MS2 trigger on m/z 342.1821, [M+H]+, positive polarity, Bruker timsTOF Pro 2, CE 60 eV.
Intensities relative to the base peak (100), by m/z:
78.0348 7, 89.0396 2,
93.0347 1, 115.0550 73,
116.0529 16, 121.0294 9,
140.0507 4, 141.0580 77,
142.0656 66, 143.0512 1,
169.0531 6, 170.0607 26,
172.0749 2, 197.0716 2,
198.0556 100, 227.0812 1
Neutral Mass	341.1739
Fragments	198.0556 C12H8NO2+, 170.0607 C11H8NO+, 142.0656 C10H8N+, 141.0580 C10H7N+, 121.0294 C7H5O2+
Formula	C19H23N3O3
Rdbe	10
Smiles	n1cccc(Oc2ccc(C(=O)NCCC(=O)NC(C)CC)cc2)c1
